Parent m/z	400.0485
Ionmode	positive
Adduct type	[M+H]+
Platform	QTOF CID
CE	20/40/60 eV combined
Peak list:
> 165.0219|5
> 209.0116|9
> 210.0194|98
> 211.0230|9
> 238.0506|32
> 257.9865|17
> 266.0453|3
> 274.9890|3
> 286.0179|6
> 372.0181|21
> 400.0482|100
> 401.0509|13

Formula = C14H14ClN5O5S
Smiles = CCOC(=O)c1c(Cl)c2ncc(S(=O)(=O)Nc3noc(C)n3)cc2n1C
